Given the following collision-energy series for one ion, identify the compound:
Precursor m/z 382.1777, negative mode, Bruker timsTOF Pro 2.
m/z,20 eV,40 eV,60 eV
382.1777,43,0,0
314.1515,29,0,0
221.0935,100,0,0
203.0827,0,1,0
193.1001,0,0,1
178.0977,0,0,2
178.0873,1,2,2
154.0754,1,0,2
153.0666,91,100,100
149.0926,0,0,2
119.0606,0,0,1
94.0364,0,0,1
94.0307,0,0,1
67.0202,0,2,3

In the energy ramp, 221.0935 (C11H13N2O3-) starts as the base peak and 153.0666 (C7H9N2O2-) ends as it.
1. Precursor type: [M-H]-
2. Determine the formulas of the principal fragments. 314.1515 C17H20N3O3-; 221.0935 C11H13N2O3-; 153.0666 C7H9N2O2-
3. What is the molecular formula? C21H25N3O4
4. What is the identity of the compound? N-{[4-(ethylcarbamoyl)phenyl]methyl}-1-(furan-2-carbonyl)piperidine-2-carboxamide
5. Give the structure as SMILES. CCNC(=O)c1ccc(CNC(=O)C2CCCCN2C(=O)c2ccco2)cc1
